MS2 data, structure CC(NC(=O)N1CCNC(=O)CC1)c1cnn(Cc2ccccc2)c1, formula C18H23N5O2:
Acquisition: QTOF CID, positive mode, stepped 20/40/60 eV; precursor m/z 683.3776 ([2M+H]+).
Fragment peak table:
strong (>30%): 159.092 [C10H11N2+] 185.108 [C12H13N2+] 342.192 [C18H24N5O2+]
medium (5-30%): 91.054 [C7H7+]
weak (<5%): 99.056 [C4H7N2O+]
Collision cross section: 247.8
